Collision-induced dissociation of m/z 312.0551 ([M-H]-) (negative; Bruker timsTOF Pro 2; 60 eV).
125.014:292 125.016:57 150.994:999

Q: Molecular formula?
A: C16H12ClN3O2
Q: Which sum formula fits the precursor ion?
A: C16H11ClN3O2-
Q: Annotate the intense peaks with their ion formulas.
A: 150.994 C8H4ClO-, 125.016 C7H6Cl-, 125.014 C8HN2-
Q: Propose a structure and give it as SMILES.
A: O=C(Cc1ccc(Cl)cc1)Nc1nonc1-c1ccccc1
